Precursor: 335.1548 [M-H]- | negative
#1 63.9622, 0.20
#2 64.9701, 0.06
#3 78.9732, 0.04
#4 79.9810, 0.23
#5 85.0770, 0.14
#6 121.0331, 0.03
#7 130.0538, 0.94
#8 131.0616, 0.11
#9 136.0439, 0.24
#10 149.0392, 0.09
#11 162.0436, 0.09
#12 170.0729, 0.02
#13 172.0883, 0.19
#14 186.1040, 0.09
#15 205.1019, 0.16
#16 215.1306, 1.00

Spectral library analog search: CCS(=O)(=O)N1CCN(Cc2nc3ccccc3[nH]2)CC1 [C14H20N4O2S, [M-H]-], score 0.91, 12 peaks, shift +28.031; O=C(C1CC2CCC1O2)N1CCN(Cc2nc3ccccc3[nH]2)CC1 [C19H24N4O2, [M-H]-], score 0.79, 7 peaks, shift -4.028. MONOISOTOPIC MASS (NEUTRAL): 336.1620. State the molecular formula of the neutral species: C16H24N4O2S. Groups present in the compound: tertiary amine, sulfonamide, benzene ring, piperazine, imidazole. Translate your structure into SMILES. CCCCS(=O)(=O)N1CCN(Cc2nc3ccccc3[nH]2)CC1. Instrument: Orbitrap ID-X. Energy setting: NCE 60%.
